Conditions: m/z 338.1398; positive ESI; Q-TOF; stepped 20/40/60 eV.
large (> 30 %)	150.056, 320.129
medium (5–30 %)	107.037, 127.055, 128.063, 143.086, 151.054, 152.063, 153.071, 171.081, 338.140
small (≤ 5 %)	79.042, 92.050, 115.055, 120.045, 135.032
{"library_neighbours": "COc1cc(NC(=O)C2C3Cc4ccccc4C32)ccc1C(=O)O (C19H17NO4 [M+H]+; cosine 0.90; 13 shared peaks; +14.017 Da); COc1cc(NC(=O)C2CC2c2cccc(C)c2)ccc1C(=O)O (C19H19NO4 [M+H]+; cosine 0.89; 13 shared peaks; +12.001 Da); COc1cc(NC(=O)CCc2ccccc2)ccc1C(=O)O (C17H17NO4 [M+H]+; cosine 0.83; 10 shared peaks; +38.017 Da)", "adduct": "[M+H]+", "formula": "C20H19NO4", "fragments": "320.129 C20H18NO3+; 171.081 C12H11O+; 153.071 C12H9+; 151.054 C12H7+; 150.056 C8H8NO2+; 143.086 C11H11+; 128.063 C10H8+; 107.037 C6H5NO+", "smiles": "COc1cc(NC(=O)C2CC23CCc2ccccc23)ccc1C(=O)O", "name": "4-({2',3'-dihydrospiro[cyclopropane-1,1'-inden]-3-yl}amido)-2-methoxybenzoic acid"}
